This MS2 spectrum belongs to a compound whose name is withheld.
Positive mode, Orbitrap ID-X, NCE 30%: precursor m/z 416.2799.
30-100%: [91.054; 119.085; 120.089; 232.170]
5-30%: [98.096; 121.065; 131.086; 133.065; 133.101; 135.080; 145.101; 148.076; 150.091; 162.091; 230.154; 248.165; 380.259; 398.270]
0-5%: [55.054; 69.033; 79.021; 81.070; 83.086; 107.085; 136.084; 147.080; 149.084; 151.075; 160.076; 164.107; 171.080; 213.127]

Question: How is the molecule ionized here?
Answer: [M+H]+
Question: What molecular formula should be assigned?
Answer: C25H37NO4
Question: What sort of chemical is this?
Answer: Benzene and substituted derivatives / Benzyl alcohols
Question: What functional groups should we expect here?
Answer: phenol, alcohol, secondary amine, benzene ring
Question: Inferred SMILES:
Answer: OCc1cc(C(O)CNCCCCCCOCCCCc2ccccc2)ccc1O
Question: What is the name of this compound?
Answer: salmeterol
